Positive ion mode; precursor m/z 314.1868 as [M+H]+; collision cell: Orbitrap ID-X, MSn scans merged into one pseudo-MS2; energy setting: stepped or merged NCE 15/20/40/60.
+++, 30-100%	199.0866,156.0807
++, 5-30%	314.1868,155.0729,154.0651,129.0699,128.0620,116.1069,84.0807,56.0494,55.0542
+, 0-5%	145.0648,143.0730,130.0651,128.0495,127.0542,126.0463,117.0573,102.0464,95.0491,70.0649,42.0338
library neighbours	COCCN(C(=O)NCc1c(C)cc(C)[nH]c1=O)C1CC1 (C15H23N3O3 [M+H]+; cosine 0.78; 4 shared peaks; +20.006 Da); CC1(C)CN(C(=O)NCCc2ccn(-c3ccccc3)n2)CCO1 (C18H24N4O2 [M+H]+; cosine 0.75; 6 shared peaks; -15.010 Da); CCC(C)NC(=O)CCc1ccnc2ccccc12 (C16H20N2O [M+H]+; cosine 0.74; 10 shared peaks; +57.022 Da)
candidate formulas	C13H26F3N3S (-1.4 ppm), C18H23N3O2 (+1.6 ppm), C17H28ClNO2 (-4.3 ppm); 14 CHNOPSFCl formulas within 5 ppm
formula	C18H23N3O2
precursor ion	C18H24N3O2+
fragments	199.0866 C12H11N2O+, 156.0807 C11H10N+, 84.0807 C5H10N+
diagnostic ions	84.0807 = tetrahydropyridinium (piperidine type)
groups	methoxy, urea, benzene ring, pyridine, piperidine
smiles	COC1CCN(C(=O)NCCc2cccc3cccnc23)CC1
